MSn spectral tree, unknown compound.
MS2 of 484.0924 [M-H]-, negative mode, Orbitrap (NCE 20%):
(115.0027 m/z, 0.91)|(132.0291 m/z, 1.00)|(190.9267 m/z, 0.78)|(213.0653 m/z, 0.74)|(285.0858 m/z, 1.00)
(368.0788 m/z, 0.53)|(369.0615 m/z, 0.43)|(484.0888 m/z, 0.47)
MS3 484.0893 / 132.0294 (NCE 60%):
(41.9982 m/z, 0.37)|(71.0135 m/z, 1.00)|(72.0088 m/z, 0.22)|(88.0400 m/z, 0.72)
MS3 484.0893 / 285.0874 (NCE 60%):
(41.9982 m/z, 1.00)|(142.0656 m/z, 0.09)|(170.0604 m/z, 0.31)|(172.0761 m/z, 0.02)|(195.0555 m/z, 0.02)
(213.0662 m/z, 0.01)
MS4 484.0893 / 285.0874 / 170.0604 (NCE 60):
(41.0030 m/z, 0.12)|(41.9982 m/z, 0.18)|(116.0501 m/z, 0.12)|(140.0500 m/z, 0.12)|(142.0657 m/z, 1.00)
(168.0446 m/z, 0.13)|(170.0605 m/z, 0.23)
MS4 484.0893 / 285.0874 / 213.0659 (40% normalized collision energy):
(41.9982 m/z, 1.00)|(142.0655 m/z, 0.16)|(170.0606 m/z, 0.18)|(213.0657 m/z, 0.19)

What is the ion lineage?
C23H19ClN3O7-, minus C19H13ClN2O3 gives C4H6NO4-
C23H19ClN3O7-, minus C8H6ClNO3 gives C15H13N2O4-, minus C4H5NO3 gives C11H8NO-
C23H19ClN3O7-, minus C8H6ClNO3 gives C15H13N2O4-, minus C3H4O2 gives C12H9N2O2-
Formula	C23H20ClN3O7
Smiles	O=C(O)CC(NC(=O)C(Cc1cc(=O)[nH]c2ccccc12)NC(=O)c1ccc(Cl)cc1)C(=O)O
